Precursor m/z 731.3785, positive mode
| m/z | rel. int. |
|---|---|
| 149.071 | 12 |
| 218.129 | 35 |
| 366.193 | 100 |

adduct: [2M+H]+
formula: C20H23N5O2
fragments: 366.193 C20H24N5O2+, 218.129 C12H16N3O+, 149.071 C8H9N2O+
groups: amide; benzene ring; piperidine; imidazole; pyrazole
smiles: O=C(c1[nH]nc2c1CCCC2)N1CCC(n2c(=O)[nH]c3ccccc32)CC1
instrument: Bruker timsTOF Pro 2
collision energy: stepped 20/40/60 eV
ccs: 273.2
